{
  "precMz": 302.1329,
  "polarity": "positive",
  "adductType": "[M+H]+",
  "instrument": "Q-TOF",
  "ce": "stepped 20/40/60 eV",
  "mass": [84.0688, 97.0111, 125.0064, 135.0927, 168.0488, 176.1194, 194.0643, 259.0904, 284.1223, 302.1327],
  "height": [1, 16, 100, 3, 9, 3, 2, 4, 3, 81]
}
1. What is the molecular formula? C16H19N3OS
2. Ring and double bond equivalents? 9
3. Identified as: 1-(5-methylthiophene-3-carbonyl)-4-[(pyridin-2-yl)methyl]piperazine
4. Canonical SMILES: c1(C(=O)N2CCN(Cc3ccccn3)CC2)csc(C)c1
